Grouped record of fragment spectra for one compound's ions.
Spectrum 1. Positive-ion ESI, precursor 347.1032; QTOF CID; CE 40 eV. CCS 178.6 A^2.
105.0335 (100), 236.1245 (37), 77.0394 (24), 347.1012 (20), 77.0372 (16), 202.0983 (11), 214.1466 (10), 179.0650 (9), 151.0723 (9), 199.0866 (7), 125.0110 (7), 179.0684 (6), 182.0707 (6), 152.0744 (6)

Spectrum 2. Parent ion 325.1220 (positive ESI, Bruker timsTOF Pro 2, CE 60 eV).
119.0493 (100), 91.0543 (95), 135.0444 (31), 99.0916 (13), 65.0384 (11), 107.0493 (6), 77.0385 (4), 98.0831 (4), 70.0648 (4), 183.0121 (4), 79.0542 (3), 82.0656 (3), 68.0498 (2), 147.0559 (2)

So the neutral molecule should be 324.1140 from 347.1032 as [M+Na]+; 324.1147 from 325.1220 as [M+H]+.
Q: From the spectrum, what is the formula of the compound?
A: C15H20N2O4S
Q: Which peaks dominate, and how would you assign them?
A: from the [M+Na]+ precursor, 105.0335 C7H5O+; 77.0394 C6H5+
Q: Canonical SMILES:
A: CC(=O)N1CCCN(S(=O)(=O)c2ccc3c(c2)CCO3)CC1
